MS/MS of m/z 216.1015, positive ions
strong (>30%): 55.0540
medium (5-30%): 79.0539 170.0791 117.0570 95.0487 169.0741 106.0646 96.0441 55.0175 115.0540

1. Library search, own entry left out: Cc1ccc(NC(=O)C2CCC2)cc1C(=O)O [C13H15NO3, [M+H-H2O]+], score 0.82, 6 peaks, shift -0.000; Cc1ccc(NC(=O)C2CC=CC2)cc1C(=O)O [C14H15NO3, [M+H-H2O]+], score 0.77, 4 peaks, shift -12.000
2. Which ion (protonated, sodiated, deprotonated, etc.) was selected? [M+H-H2O]+
3. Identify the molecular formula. C13H15NO3
4. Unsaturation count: 7
5. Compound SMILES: Cc1ccc(C(=O)O)cc1NC(=O)C1CCC1
6. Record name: 3-[(cyclobutylcarbonyl)amino]-4-methylbenzoic acid
7. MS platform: Orbitrap ID-X
8. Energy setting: NCE 60
